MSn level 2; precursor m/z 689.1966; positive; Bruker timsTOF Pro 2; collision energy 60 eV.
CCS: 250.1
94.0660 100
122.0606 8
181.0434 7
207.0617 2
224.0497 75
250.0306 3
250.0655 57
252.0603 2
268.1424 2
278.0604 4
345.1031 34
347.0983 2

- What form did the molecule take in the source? [2M+H]+
- exact_mass_neutral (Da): 344.0943
- Identify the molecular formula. C16H16N4O3S
- Identify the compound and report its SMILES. Cc1oc(C(N)=O)cc1-c1csc(NC(=O)C(C)n2cccc2)n1
